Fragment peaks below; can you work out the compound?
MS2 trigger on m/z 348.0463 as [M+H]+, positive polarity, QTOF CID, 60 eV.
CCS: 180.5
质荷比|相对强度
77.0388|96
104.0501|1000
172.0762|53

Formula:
C17H14ClNO3S
Give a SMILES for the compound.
Cc1oc(-c2ccccc2)nc1CS(=O)(=O)c1cccc(Cl)c1
Name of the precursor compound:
4-[(3-chlorobenzenesulfonyl)methyl]-5-methyl-2-phenyl-1,3-oxazole
